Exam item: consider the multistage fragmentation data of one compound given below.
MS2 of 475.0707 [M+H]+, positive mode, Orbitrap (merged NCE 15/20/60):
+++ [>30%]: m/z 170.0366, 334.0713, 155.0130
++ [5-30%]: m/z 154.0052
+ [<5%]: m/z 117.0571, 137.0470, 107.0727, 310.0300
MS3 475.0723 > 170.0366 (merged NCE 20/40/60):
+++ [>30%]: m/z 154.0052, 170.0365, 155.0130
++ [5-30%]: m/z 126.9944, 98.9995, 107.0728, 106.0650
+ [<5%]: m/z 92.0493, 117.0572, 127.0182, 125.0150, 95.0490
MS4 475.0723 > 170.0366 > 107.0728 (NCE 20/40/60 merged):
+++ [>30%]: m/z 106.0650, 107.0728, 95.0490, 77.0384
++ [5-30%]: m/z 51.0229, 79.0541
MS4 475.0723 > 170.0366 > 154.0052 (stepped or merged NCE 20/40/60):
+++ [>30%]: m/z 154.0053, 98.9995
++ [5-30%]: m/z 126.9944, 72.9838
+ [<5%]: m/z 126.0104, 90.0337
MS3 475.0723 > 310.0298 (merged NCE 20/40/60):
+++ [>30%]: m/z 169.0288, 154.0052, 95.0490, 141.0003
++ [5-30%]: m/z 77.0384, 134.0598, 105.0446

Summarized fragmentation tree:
C22H20ClN2O6S+ -(C14H11NO5S)-> C8H9ClNO+ -(CClO)-> C7H9N+
C22H20ClN2O6S+ -(C14H11NO5S)-> C8H9ClNO+ -(CH4)-> C7H5ClNO+
C22H20ClN2O6S+ -(C8H7NO3)-> C14H13ClNO3S+
{"formula": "C22H19ClN2O6S", "smiles": "c1(OC)ccc(Cl)cc1N(CC(=O)Nc1ccc2c(c1)OCO2)S(=O)(=O)c1ccccc1"}
